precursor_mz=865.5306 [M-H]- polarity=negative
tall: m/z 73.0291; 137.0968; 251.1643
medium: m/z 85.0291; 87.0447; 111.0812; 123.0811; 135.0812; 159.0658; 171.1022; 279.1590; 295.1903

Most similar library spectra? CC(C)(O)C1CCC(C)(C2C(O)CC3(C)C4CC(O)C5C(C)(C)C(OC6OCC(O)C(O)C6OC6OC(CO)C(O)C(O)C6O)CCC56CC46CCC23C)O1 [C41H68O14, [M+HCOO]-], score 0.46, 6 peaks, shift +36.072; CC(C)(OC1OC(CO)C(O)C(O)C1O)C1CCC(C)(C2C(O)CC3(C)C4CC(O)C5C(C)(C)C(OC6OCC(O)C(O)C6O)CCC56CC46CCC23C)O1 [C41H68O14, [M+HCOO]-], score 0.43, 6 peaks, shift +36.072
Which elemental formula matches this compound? C47H78O14
Formula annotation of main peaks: 251.1643 C15H23O3-; 137.0968 C9H13O-; 135.0812 C9H11O-; 87.0447 C4H7O2-; 73.0291 C3H5O2-
Chemical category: Lipids and lipid-like molecules > Fatty Acyls > Fatty acids and conjugates
State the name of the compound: Dianemycin
Connectivity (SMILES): O=C(C(C)=CC(C)C1OC2(CCC(C)(C3CC(OC4CCC(OC)C(C)O4)C(C)C4(OC(C5OC(O)(CO)C(C)CC5C)CC4C)O3)O2)CC(O)C1C)C(C)CC(C)C(=O)O
Which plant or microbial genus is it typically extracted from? Streptomyces
Which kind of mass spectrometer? Orbitrap ID-X
Which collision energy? 45% (normalized)
